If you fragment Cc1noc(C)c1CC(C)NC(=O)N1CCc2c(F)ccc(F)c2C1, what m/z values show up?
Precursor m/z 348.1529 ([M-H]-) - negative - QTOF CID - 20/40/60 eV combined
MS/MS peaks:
[113.020,40],[139.036,13],[141.052,19],[148.057,44],[168.063,32],[179.083,28],
[328.147,23],[348.153,100]
Ion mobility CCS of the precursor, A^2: 183.1
